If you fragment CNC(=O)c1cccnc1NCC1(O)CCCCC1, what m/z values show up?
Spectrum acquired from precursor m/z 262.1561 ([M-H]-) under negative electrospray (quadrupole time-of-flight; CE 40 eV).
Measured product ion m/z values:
strong (>30%): 93.046 [C5H5N2-]
medium (5-30%): 150.067 [C7H8N3O-] 107.061 [C6H7N2-] 97.066 [C6H9O-] 95.049 [C6H7O-]
weak (<5%): 187.124 [C12H15N2-]
